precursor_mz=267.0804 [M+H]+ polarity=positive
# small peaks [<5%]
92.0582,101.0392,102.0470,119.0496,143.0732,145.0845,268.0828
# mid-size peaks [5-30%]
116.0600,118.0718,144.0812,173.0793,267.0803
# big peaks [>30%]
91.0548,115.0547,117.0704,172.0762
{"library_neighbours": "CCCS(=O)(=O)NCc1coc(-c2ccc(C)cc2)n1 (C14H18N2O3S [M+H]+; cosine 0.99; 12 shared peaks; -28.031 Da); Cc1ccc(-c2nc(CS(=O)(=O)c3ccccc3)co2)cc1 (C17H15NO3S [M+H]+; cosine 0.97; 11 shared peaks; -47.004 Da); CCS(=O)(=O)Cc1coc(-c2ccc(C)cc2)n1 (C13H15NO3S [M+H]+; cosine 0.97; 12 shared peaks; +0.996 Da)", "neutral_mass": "266.0725", "candidate_formulas": "C12H14N2O3S (+2.3 ppm), C8H13F2N4O2P (-4.9 ppm), C8H14N2O8 (-7.1 ppm), C12H17ClF2S (+8.9 ppm); 32 CHNOPSFCl formulas within 10 ppm", "formula": "C12H14N2O3S", "groups": "sulfonamide, benzene ring", "smiles": "Cc1ccc(-c2nc(CNS(C)(=O)=O)co2)cc1", "instrument": "Bruker timsTOF Pro 2", "collision_energy": "stepped 20/40/60 eV", "ccs": "157.5"}
